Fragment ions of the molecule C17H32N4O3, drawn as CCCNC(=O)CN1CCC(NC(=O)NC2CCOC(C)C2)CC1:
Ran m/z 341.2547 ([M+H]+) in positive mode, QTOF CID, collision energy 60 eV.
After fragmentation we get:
strong (>30%): 139.0871 [C7H11N2O+]
medium (5-30%): 96.0809 [C6H10N+] 70.0652 [C4H8N+] 72.0808 [C4H10N+] 96.0445 [C5H6NO+]
weak (<5%): 84.0813 [C5H10N+] 69.0705 [C5H9+]
CCS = 193.4
